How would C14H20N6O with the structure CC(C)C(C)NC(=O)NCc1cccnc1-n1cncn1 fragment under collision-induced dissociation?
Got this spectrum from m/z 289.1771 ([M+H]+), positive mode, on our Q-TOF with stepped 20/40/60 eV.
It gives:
{"mz": [77.039, 78.034, 104.050, 105.046, 132.056, 159.067, 176.094, 202.073], "RelativeIntensity": [2, 5, 6, 15, 22, 100, 32, 6], "assignment": ["C6H5+", "C5H4N+", "", "C6H5N2+", "C7H6N3+", "C8H7N4+", "C8H10N5+", "C9H8N5O+"]}
CCS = 169.4
